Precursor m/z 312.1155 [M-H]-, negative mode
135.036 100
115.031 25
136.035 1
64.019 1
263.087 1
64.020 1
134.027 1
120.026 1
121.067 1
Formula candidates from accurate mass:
C8H18F2N7O2P (0.0 ppm), C17H16FN3O2 (+0.4 ppm), C10H16FN9S (-1.8 ppm), C11H21ClFN3O4 (+7.4 ppm); 35 CHNOPSFCl formulas within 10 ppm
MolecularFormula:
C17H16FN3O2
Annotated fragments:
135.036 C7H4FN2-
Index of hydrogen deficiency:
11
Functional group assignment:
amide; methoxy; benzene ring; imidazole; aryl fluoride
What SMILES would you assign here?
COCc1ccc(C(=O)NCc2nc3cc(F)ccc3[nH]2)cc1
MS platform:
Bruker timsTOF Pro 2
Energy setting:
60 eV
CCS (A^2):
180.7
